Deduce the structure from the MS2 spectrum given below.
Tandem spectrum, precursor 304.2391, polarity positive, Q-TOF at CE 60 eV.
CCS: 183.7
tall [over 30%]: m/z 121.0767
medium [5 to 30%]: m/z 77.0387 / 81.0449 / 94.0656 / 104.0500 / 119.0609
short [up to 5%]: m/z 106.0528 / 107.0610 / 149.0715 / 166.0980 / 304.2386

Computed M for [M+H]+: 304.2391 - 1.0073 = 303.2318
Got 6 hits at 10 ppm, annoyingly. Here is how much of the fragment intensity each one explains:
C15H30FN3O2 -1.3 ppm, 0%
C18H29N3O +2.5 ppm, 100%
C11H26FN9 +7.6 ppm, 21%
The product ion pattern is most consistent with C18H29N3O (mass error +2.5 ppm, RDBE 6).
Fragments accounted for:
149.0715 C8H9N2O+, loss of C10H21N
121.0767 C7H9N2+, loss of C11H21NO
119.0609 C7H7N2+, loss of C11H23NO
107.0610 C6H7N2+, loss of C12H23NO
104.0500 C7H6N+, loss of C11H24N2O
94.0656 C6H8N+, loss of C12H22N2O
81.0449 C4H5N2+, loss of C14H25NO
Hence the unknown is CC(C)(CNC(=O)C1CCn2cncc2C1)C1CCCCC1, corresponding to C18H29N3O.
